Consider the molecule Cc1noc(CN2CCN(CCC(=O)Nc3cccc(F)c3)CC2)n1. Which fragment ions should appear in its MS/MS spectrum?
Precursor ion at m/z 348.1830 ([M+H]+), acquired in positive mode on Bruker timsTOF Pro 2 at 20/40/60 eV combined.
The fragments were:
ProductMz    Relative     assignment
======================================
70.066       3            C4H8N+
82.066       7            C5H8N+
83.062       8            C4H7N2+
96.069       3
97.077       6            C5H9N2+
98.084       25           C5H10N2+
111.092      57           C6H11N2+
127.124      3            C7H15N2+
153.103      4
154.098      4
195.125      100
264.151      21           C14H19FN3O+
348.184      38           C17H23FN5O2+
